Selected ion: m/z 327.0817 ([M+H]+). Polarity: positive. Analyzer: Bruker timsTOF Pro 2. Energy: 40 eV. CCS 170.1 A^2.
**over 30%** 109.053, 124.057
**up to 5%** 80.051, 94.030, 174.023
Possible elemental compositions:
C14H15FN2O4S (+2.4 ppm), C19H12F2O3 (-3.2 ppm), C12H18ClF2N2O2P (-5.6 ppm); 87 CHNOPSFCl formulas within 10 ppm
Identify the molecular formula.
C14H15FN2O4S
Main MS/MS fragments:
124.057 C7H7FN+
Top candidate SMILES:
COc1ccc(S(=O)(=O)N(CCO)c2cccc(F)c2)cn1
